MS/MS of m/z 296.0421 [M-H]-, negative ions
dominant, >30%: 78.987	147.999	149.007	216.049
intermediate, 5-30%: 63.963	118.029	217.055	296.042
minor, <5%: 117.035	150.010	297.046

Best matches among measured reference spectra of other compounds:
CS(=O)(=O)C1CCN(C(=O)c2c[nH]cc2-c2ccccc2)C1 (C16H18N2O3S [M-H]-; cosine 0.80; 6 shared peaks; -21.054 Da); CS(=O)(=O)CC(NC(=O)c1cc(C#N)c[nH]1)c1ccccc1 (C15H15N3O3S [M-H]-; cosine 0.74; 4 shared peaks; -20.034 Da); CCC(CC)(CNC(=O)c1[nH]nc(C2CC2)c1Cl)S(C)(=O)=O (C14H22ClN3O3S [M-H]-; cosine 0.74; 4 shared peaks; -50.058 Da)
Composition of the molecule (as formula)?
C13H15NO3S2
RDBE:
7
Which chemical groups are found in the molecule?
sulfone, phenol, benzene ring, thiazole
Candidate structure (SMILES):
O=S(C)(=O)C(C)(C)c1nc(-c2ccc(O)cc2)cs1
Instrument:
Bruker timsTOF Pro 2
Collision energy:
20/40/60 eV combined
Collision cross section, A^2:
172.3
